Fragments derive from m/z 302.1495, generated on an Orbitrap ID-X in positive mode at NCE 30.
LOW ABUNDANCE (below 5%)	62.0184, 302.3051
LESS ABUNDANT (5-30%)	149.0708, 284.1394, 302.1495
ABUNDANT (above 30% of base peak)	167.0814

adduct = [M+H]+
neutral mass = 301.1426
formula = C16H19N3O3
neutral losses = H2O (water) to 284.1394
groups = amide, methoxy, benzene ring, imidazole
name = N-(2,4-DIMETHOXYPHENYL)-5H,6H,7H,8H-IMIDAZO[1,2-A]PYRIDINE-2-CARBOXAMIDE
smiles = n12cc(C(=O)Nc3ccc(OC)cc3OC)nc1CCCC2
